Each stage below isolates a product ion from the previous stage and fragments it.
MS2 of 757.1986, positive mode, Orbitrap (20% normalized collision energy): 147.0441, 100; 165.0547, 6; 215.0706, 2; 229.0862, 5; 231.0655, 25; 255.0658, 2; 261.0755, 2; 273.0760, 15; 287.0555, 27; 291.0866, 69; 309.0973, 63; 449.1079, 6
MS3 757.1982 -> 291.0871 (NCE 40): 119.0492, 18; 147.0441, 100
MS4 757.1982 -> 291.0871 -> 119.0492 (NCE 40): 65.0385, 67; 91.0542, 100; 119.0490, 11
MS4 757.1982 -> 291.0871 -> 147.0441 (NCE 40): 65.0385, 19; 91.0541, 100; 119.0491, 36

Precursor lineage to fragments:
C36H37O18+ -(C21H22O12)-> C15H15O6+ -(C7H8O5)-> C8H7O+
C36H37O18+ -(C21H22O12)-> C15H15O6+ -(C6H8O4)-> C9H7O2+
Which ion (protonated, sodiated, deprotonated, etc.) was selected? [M+H]+
Formula: C36H36O18
Origin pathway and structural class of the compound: Shikimates and Phenylpropanoids; Flavonoids
Candidate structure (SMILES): O=C(C=Cc1ccc(O)cc1)OC1C(Oc2c(-c3ccc(O)cc3)oc3cc(OC4OC(CO)C(O)C(O)C4O)cc(O)c3c2=O)OC(CO)C(O)C1O
